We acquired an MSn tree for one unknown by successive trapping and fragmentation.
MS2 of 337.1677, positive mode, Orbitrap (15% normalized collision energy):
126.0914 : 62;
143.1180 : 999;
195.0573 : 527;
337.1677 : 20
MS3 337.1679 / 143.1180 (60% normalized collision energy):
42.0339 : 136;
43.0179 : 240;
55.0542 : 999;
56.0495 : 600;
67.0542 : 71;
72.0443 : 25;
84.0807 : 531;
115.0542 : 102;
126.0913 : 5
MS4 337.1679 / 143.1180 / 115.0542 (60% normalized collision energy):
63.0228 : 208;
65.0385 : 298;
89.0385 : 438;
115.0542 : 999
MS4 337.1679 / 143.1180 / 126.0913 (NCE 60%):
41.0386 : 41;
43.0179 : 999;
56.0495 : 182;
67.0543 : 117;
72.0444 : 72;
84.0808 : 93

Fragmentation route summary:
C18H26ClN2O2+, minus C11H11ClO gives C7H15N2O+, minus H3N gives C7H12NO+
Question: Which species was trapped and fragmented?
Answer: [M+H]+
Question: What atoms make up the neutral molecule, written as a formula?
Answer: C18H25ClN2O2
Question: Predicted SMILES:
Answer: COc1ccc2c(c1Cl)C(NC1CCN(C(C)=O)CC1)CCC2
